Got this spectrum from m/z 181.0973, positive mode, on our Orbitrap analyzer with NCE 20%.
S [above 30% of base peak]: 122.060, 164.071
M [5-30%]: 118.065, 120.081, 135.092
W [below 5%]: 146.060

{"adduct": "[M+H]+", "neutral_mass": "180.0899", "precursor_ion": "C9H13N2O2+", "fragments": "164.071 C9H10NO2+, 135.092 C8H11N2+, 118.065 C8H8N+", "neutral_losses": "H3N (ammonia) to 164.071; CH2O2 (formic acid (or H2O + CO)) to 135.092", "diagnostic_ions": "120.081 = phenylalanine immonium", "formula": "C9H12N2O2", "rdbe": "5", "class": "Amino acids, peptides, and analogues", "np_class": "Amino acids and Peptides > Small peptides > Aminoacids", "groups": "carboxylic acid; primary amine; aniline nitrogen; benzene ring", "smiles": "Nc1ccc(CC(N)C(=O)O)cc1", "name": "4-Amino-L-Phenylalanine"}
